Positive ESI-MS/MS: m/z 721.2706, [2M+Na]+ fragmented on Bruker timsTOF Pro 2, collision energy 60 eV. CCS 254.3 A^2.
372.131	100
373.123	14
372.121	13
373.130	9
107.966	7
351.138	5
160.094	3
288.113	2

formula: C18H18F3N3O
groups: amide, benzene ring, pyrrolidine, pyrazole, trifluoromethyl
smiles: CC12CC(CN1C(=O)c1ccc(Cn3ccc(C(F)(F)F)n3)cc1)C2
